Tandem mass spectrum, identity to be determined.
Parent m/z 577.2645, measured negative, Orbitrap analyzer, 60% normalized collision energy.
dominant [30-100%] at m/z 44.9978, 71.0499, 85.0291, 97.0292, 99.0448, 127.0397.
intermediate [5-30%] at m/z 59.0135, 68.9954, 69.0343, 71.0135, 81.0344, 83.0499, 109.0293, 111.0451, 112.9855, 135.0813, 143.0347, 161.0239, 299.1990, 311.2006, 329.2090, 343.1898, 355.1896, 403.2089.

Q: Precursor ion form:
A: [M+HCOO]-
Q: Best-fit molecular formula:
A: C29H40O9
Q: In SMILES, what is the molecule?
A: CC1CC(O)C2(O)OC3CC4(C=O)C(CCC5C4CCC4(C)C(C6=CC(=O)OC6)CCC54O)CC3OC2O1
